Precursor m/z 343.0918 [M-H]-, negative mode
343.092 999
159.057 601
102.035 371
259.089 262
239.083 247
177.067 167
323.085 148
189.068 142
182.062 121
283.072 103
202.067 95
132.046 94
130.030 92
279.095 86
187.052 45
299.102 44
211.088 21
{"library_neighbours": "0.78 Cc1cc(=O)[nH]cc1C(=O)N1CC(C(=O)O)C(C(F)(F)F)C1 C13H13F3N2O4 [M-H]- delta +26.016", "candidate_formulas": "C11H21ClN2O8 (+1.3 ppm), C15H15F3N2O4 (+2.0 ppm), C13H20F3O5P (-2.8 ppm), C15H16ClF3N4 (-7.2 ppm), C15H21O7P (-9.9 ppm); 94 CHNOPSFCl formulas within 10 ppm", "formula": "C15H15F3N2O4", "precursor_ion": "C15H14F3N2O4-", "fragments": "323.085 C15H13F2N2O4-; 259.089 C14H12FN2O2-; 177.067 C9H9N2O2-", "smiles": "CNC(=O)c1cccc(C(=O)N2CC(C(=O)O)C(C(F)(F)F)C2)c1", "instrument": "Bruker timsTOF Pro 2", "collision_energy": "20/40/60 eV combined", "ccs": "169.2"}
